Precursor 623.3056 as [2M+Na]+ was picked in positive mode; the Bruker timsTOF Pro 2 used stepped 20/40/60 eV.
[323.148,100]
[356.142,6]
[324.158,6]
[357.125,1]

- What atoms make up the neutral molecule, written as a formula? C16H20N4O2
- Identify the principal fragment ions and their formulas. 323.148 C16H20N4NaO2+
